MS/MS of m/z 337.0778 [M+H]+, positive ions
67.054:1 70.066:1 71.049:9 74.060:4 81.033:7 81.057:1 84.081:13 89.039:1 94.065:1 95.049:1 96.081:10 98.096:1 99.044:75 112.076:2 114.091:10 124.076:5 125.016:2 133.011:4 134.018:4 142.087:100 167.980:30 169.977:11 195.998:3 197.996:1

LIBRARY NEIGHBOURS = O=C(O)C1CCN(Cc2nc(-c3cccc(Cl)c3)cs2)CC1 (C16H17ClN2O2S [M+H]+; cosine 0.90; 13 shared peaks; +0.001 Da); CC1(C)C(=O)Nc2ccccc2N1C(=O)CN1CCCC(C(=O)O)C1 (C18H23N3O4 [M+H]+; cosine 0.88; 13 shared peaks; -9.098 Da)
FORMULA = C16H17ClN2O2S
PRECURSOR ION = C16H18ClN2O2S+
GROUPS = carboxylic acid, tertiary amine, benzene ring, piperidine, thiazole, aryl chloride
SMILES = O=C(O)C1CCCN(Cc2nc(-c3cccc(Cl)c3)cs2)C1
INSTRUMENT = Bruker timsTOF Pro 2
COLLISION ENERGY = 60 eV
CCS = 177.3
